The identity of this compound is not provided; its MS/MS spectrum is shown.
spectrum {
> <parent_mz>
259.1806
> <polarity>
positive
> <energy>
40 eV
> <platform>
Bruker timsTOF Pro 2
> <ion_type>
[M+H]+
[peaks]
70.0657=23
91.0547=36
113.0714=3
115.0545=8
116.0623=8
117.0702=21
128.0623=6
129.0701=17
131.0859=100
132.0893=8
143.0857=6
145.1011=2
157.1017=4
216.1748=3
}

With [M+H]+ as the ion type, we get M = 259.1806 - 1.0073 = 258.1733.
Considering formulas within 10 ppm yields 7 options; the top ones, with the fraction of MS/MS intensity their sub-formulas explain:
C16H22N2O +0.4 ppm, 87%
C6H20F2N8O +2.0 ppm, 9%
C13H23FN2O2 -4.0 ppm, 4%
C9H19FN8 +6.4 ppm, 73%
Since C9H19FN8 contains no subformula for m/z 216.1748, and C16H22N2O yields C15H22N+, the latter is preferred.
Highest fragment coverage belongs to C16H22N2O, which deviates by +0.4 ppm and has RDBE 7.
Main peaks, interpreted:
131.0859 C10H11+, loss of C6H12N2O
129.0701 C10H9+, loss of C6H14N2O
117.0702 C9H9+, loss of C7H14N2O
116.0623 C9H8+, loss of C7H15N2O
115.0545 C9H7+, loss of C7H16N2O
91.0547 C7H7+, loss of C9H16N2O; benzyl/tropylium
70.0657 C4H8N+, loss of C12H15NO; pyrrolinium (proline/pyrrolidine immonium)
Give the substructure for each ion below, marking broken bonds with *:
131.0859 *C1CCCc2ccccc21
129.0701 *C1CCCc2ccccc21
117.0702 *CCCc1ccccc1*
116.0623 *CCCc1ccccc1*
With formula C16H22N2O, the structure that explains the spectrum is NC(=O)N1CCCC1CC1CCCc2ccccc21.
